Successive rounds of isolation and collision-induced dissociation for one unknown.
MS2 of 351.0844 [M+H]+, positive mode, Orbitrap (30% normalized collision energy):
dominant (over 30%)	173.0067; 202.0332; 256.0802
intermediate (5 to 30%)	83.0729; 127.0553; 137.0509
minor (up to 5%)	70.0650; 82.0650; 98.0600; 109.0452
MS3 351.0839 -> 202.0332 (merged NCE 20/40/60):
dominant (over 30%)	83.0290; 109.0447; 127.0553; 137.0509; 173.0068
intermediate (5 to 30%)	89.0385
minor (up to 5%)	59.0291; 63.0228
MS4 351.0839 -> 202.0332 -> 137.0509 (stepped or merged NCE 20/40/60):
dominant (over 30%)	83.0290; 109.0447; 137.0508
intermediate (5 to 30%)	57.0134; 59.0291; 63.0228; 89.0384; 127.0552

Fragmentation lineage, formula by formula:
C13H20FN2O4S2+ -(C5H11NO2S)-> C8H9FNO2S+
{"formula": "C13H19FN2O4S2", "smiles": "O=S(=O)(c1ccc(C)c(F)c1)N1CCCC(NS(C)(=O)=O)C1"}
